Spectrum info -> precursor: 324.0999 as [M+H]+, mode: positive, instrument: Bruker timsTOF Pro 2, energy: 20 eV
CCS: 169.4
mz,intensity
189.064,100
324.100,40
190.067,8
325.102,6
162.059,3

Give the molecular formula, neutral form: C12H16F3N3O2S. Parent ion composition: C12H17F3N3O2S+. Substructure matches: sulfone, tertiary amine, pyridine, trifluoromethyl. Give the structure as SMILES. O=S1(=O)CCN(CCNc2ccc(C(F)(F)F)cn2)CC1.
